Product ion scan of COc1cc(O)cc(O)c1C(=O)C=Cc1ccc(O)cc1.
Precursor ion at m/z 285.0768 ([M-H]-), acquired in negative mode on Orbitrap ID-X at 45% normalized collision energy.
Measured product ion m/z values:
# m/z	Relative intensity
65.003	0.160
97.029	0.150
119.050	1.000
122.000	0.128
151.003	0.097
164.011	0.126
165.018	0.316
269.045	0.132
